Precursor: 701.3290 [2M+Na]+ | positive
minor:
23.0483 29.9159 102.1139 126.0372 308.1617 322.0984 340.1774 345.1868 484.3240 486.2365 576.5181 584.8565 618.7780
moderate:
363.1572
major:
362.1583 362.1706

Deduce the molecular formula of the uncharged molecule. C18H21N5O2. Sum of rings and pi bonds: 11. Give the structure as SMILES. Cn1ncc(NC(=O)N2CCC3(CNC(=O)C3)C2)c1-c1ccccc1. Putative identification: N-(1-methyl-5-phenyl-1H-pyrazol-4-yl)-8-oxo-2,7-diazaspiro[4.4]nonane-2-carboxamide. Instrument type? Bruker timsTOF Pro 2. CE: 40 eV. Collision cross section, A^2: 288.3.
